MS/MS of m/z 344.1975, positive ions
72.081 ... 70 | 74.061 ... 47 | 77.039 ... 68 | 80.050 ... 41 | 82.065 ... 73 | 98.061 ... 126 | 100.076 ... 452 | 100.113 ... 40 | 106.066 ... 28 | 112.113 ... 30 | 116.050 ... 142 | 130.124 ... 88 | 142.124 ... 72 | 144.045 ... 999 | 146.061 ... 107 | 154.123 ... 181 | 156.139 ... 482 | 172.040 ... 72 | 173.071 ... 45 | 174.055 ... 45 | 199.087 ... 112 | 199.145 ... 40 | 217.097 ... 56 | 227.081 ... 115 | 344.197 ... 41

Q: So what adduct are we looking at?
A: [M+H]+
Q: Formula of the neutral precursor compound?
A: C19H25N3O3
Q: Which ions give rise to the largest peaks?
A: 227.081 C13H11N2O2+; 199.087 C12H11N2O+; 156.139 C9H18NO+; 154.123 C9H16NO+; 144.045 C9H6NO+; 116.050 C8H6N+; 100.076 C5H10NO+; 98.061 C5H8NO+
Q: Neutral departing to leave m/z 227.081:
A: C6H15NO
Q: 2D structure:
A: CC(C)CN1CCOC(CNC(=O)c2cc(-c3ccccc3)no2)C1
Q: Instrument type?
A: Bruker timsTOF Pro 2
Q: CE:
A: 40 eV
Q: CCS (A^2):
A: 194.9
